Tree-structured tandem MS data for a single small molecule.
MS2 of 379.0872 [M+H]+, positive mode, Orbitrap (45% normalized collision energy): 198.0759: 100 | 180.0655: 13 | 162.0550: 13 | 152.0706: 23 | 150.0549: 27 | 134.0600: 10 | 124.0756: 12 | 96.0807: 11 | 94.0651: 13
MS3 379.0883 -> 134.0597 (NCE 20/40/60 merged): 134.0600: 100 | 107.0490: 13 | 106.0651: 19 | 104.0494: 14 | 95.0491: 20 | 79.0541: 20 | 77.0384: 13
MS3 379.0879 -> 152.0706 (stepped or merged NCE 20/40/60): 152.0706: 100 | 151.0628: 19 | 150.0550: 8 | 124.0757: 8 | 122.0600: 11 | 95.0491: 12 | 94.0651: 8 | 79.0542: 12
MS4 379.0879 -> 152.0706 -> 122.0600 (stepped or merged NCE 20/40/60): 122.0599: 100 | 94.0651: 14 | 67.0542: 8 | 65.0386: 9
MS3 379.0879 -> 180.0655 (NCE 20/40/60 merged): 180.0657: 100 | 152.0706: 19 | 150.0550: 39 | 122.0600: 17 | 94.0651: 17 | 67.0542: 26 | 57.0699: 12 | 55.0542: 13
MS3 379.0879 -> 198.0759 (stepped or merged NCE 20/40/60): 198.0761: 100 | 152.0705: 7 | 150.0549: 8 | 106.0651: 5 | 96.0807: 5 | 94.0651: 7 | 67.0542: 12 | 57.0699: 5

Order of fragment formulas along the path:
C18H20ClN2O3S+ -(C10H12ClNO2S)-> C8H8NO+
C18H20ClN2O3S+ -(C10H10ClNOS)-> C8H10NO2+ -(CH2O)-> C7H8NO+
C18H20ClN2O3S+ -(C9H10ClNS)-> C9H10NO3+
- Formula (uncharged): C18H19ClN2O3S
- Title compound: 7-chloro-5-[2-(oxan-4-yl)-1,3-oxazole-4-carbonyl]-2,3,4,5-tetrahydro-1,5-benzothiazepine
- Structural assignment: O=C(c1coc(C2CCOCC2)n1)N1CCCSc2ccc(Cl)cc21
